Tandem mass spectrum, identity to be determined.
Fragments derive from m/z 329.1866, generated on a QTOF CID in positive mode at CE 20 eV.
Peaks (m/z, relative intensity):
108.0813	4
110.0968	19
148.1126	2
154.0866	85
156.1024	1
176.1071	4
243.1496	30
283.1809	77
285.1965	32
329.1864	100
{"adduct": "[M+H]+", "formula": "C19H24N2O3", "smiles": "O=C(O)C1CCC(C(=O)N2CCCCc3ccccc32)N1C1CC1"}
